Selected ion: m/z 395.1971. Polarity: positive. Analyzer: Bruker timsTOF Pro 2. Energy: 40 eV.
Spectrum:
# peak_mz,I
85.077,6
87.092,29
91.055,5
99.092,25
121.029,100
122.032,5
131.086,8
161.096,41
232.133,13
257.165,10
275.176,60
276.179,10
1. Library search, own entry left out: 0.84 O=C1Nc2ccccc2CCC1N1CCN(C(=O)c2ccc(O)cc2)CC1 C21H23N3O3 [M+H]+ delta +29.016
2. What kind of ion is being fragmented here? [M+H]+
3. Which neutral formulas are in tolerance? C18H29F3N2O2S (-0.9 ppm), C23H26N2O4 (+1.4 ppm), C22H31ClO4 (-3.2 ppm); 89 CHNOPSFCl formulas within 10 ppm
4. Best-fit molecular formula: C23H26N2O4
5. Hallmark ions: 91.055 = benzyl/tropylium
6. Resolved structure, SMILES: O=C(COc1ccc2c(c1)CCCC2)N1CCN(C(=O)c2ccccc2O)CC1
7. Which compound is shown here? 1-[4-(2-hydroxybenzoyl)piperazin-1-yl]-2-(5,6,7,8-tetrahydronaphthalen-2-yloxy)ethan-1-one
